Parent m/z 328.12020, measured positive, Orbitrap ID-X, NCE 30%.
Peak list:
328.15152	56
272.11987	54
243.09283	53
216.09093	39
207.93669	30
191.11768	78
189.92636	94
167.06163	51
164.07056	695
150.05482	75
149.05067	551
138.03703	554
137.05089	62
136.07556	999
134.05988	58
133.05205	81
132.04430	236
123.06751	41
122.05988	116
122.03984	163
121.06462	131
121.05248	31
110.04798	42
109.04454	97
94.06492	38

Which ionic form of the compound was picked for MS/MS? [M+H]+. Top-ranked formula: C16H14FN5O2. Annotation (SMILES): COc1ccccc1NC(=O)Cn1nnc(-c2ccccc2F)n1.
